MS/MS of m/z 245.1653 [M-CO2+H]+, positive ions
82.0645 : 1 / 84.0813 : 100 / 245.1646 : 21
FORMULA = C16H20N2O3
RDBE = 8
GROUPS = carboxylic acid; amide; tertiary amine; benzene ring; pyrrolidine
SMILES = CC1Cc2ccccc2N1C(=O)CN1CCCC1C(=O)O
NAME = 1-[2-(2-methyl-2,3-dihydro-1H-indol-1-yl)-2-oxoethyl]pyrrolidine-2-carboxylic acid
INSTRUMENT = Bruker timsTOF Pro 2
COLLISION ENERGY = stepped 20/40/60 eV
CCS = 160.9
